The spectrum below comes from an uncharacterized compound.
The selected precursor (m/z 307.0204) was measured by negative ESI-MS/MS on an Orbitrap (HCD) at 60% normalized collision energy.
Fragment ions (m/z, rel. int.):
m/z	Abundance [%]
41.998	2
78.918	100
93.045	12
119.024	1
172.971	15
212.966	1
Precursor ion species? [M-H]-
Calculate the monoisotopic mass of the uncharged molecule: 308.0273
Which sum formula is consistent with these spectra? C12H13BrN4O
Total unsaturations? 8
Annotated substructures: amide; pyridine; pyrazole; aryl bromide
Please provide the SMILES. c1ccncc1NC(=O)Cn1nc(C)c(Br)c1C
